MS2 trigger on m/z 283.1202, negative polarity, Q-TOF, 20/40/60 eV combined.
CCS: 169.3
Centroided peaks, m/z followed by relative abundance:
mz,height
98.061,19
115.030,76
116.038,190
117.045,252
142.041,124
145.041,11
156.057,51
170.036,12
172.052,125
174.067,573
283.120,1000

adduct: [M-H]-
formula: C15H16N4O2
name: N-[(3,5-dimethyl-1,2-oxazol-4-yl)methyl]-N-methyl-1H-1,3-benzodiazole-5-carboxamide
smiles: Cc1noc(C)c1CN(C)C(=O)c1ccc2[nH]cnc2c1
